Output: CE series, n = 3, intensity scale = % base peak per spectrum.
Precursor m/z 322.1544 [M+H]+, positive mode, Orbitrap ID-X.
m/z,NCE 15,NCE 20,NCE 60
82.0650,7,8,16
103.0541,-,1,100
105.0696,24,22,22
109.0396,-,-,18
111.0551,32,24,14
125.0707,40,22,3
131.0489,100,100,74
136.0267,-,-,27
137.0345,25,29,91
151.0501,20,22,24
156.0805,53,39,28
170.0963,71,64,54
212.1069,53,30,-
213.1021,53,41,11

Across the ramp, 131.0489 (C9H7O+) is the base peak at the low end and 103.0541 (C8H7+) at the high end.
1. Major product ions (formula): 213.1021 C13H13N2O+, 170.0963 C12H12N+, 156.0805 C11H10N+, 151.0501 C7H7N2O2+, 137.0345 C6H5N2O2+, 136.0267 C6H4N2O2+, 131.0489 C9H7O+, 125.0707 C6H9N2O+
2. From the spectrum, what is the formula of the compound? C19H19N3O2
3. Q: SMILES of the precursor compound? COc1ncccc1NC(=O)CC(c1ccccc1)n1cccc1
